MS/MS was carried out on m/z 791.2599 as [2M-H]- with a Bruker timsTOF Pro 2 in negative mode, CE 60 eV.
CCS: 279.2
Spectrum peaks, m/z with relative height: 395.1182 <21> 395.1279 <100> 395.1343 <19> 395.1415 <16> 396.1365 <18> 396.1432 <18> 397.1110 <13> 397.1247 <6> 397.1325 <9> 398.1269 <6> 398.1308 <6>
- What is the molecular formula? C21H21ClN4O2
- Formula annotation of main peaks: 395.1279 C21H20ClN4O2-
